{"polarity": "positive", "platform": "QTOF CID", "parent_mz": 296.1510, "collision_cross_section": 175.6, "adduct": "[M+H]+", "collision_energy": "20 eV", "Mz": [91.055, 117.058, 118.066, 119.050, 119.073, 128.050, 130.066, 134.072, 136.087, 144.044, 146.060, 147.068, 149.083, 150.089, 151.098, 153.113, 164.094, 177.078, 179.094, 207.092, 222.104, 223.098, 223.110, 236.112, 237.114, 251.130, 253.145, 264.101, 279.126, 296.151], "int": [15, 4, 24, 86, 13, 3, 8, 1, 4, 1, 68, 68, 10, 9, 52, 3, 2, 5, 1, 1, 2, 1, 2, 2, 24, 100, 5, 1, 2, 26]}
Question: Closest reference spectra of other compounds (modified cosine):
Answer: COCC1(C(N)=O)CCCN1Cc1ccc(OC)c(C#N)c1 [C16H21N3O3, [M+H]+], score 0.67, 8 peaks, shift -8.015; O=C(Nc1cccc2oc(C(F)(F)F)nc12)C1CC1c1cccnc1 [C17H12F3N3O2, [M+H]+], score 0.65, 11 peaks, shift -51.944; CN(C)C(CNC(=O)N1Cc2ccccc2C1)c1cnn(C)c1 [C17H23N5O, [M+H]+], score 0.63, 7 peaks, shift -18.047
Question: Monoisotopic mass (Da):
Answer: 295.1433
Question: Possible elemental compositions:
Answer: C16H17N5O (+1.4 ppm), C13H18FN5O2 (-2.5 ppm), C11H17F4N5 (+5.8 ppm), C15H21NO5 (+5.9 ppm); 19 CHNOPSFCl formulas within 10 ppm
Question: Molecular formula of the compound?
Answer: C16H17N5O
Question: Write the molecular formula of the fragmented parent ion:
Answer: C16H18N5O+
Question: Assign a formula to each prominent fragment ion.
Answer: 147.068 C7H7N4+; 146.060 C9H8NO+; 119.050 C8H7O+
Question: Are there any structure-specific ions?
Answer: 91.055 = benzyl/tropylium
Question: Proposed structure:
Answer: CCc1nn(C)c2[nH]nc(NC(=O)C3Cc4ccccc43)c12
